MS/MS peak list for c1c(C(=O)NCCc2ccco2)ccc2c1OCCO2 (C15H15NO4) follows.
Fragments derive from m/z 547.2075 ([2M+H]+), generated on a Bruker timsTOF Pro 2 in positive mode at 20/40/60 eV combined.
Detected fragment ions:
274.108 100 C15H16NO4+
180.066 44 C9H10NO3+
163.040 40 C9H7O3+
137.060 14 C8H9O2+
95.050 17 C6H7O+
Ion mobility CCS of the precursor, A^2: 225.6
